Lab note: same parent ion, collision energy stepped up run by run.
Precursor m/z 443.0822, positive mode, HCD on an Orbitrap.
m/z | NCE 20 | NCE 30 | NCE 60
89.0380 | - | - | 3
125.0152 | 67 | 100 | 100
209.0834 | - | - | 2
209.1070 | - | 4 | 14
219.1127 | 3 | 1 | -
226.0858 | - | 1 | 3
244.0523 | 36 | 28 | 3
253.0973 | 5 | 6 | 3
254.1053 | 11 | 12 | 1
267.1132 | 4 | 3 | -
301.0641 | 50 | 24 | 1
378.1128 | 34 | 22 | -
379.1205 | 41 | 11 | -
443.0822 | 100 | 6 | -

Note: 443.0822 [C22H20ClN2O4S+] is the top peak at low CE, replaced by 125.0152 [C7H6Cl+] once the energy is high.
ADDUCT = [M+H]+
FRAGMENTS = 301.0641 C15H13N2O3S+; 254.1053 C15H14N2O2+; 209.1070 C14H13N2+; 125.0152 C7H6Cl+
FORMULA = C22H19ClN2O4S
SMILES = Cc1ccc2c(c1)N(C)C(=O)c1cc(NS(=O)(=O)Cc3ccccc3Cl)ccc1O2
